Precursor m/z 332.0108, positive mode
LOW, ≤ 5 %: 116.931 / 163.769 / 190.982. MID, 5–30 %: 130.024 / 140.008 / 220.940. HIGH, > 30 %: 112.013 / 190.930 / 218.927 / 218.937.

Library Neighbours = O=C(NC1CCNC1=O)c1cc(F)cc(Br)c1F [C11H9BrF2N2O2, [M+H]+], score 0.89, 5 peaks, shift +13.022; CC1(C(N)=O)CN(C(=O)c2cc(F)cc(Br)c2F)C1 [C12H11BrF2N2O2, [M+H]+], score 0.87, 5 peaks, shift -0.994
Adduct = [M+H-NH3]+
Formula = C13H15BrF2N2O2
Rdbe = 6
Smiles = CC(C)CN(CC(N)=O)C(=O)c1cc(F)c(F)cc1Br
Name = 2-[1-(2-bromo-4,5-difluorophenyl)-N-(2-methylpropyl)formamido]acetamide
Instrument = Bruker timsTOF Pro 2
Collision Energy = 60 eV
Ccs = 158.9
